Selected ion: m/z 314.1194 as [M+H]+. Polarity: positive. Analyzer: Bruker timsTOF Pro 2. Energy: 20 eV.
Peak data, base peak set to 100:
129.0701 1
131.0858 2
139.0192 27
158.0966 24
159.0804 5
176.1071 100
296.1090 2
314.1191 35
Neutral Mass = 313.1114
Precursor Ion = C18H17FNO3+
Fragments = 176.1071 C11H14NO+, 158.0966 C11H12N+, 139.0192 C7H4FO2+
Formula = C18H16FNO3
Groups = amide; phenol; benzene ring; pyrrolidine; aryl fluoride
Name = 5-fluoro-2-({3H-spiro[2-benzofuran-1,3'-pyrrolidin]-1'-yl}carbonyl)phenol
Smiles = C12(CCN(C(=O)c3ccc(F)cc3O)C1)OCc1ccccc12
